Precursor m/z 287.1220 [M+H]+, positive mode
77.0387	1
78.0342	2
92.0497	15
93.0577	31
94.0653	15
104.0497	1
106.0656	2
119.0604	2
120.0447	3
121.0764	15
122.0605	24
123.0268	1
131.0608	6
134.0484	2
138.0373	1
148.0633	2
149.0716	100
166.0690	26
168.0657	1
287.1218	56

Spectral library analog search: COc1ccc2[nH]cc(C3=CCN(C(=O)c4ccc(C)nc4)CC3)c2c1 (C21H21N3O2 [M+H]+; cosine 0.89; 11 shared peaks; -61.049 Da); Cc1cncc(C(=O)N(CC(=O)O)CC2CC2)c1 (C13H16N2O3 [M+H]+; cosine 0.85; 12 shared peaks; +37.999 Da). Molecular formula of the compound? C16H18N2OS. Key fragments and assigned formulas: 166.0690 C9H12NS+; 149.0716 C8H9N2O+; 122.0605 C7H8NO+; 94.0653 C6H8N+; 93.0577 C6H7N+. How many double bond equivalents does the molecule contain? 9. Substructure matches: amide, pyridine, thiophene. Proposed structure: CCC1c2ccsc2CCN1C(=O)c1ccc(C)nc1. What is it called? 5-{4-ethyl-4H,5H,6H,7H-thieno[3,2-c]pyridine-5-carbonyl}-2-methylpyridine. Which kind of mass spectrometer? Bruker timsTOF Pro 2. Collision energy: 20/40/60 eV combined. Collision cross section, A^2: 171.7.
